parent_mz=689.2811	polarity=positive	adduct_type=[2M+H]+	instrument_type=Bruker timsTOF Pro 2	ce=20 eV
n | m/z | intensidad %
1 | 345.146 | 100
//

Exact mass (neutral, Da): 344.1372
Anyone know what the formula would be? C18H20N2O5
Which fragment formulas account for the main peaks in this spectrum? 345.146 C18H21N2O5+
